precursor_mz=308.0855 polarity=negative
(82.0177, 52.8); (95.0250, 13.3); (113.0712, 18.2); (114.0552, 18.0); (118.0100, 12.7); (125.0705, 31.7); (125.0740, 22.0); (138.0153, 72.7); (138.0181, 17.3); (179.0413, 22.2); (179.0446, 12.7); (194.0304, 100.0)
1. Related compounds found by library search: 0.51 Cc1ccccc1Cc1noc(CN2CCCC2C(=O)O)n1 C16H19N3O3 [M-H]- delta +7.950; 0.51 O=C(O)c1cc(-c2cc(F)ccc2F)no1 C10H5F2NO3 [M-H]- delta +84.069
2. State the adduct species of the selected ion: [M-H]-
3. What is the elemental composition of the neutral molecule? C14H13F2N3O3
4. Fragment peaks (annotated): 194.0304 C9H4F2N2O-; 179.0446 C8H7N2O3-; 179.0413 C9H5F2N2-; 114.0552 C5H8NO2-; 95.0250 C4H3N2O-; 82.0177 C3H2N2O-
5. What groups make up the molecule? carboxylic acid; tertiary amine; benzene ring; pyrrolidine; aryl fluoride
6. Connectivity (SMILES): C1(C(=O)O)CCCN1Cc1nc(-c2ccc(F)c(F)c2)no1
7. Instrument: Bruker timsTOF Pro 2
8. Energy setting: 40 eV
9. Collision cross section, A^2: 176.7
